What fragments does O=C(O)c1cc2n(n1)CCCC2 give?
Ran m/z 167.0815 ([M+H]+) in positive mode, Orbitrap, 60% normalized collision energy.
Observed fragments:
No. | Peak m/z | I(rel) | label
1 | 51.0227 | 26.9 | 
2 | 53.0020 | 59.0 | 
3 | 53.0384 | 11.6 | C4H5+
4 | 55.0540 | 15.8 | C4H7+
5 | 65.0383 | 20.6 | 
6 | 77.0383 | 30.7 | 
7 | 79.0176 | 72.1 | 
8 | 91.0540 | 43.4 | 
9 | 95.0489 | 65.1 | 
10 | 105.0446 | 19.8 | C6H5N2+
11 | 149.0709 | 76.3 | C8H9N2O+
12 | 167.0817 | 100.0 | C8H11N2O2+
